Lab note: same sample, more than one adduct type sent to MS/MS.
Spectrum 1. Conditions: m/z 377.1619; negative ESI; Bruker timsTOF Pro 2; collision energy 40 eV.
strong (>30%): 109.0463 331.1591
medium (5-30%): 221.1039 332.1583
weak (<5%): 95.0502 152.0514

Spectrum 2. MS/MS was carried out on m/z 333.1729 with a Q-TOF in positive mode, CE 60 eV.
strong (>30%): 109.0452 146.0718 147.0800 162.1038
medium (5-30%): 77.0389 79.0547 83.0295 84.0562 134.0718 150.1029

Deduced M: 332.1637 from 377.1619 as [M+HCOO]-, 332.1656 from 333.1729 as [M+H]+.
State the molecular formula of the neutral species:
C17H21FN4O2
Major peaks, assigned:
from the [M+H]+ precursor, 146.0718 C8H8N3+; 109.0452 C7H6F+; 84.0562 C3H6N3+; 79.0547 C6H7+; 77.0389 C6H5+
Report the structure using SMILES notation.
Cn1cnnc1C1CC(O)C(CNC(=O)Cc2ccc(F)cc2)C1
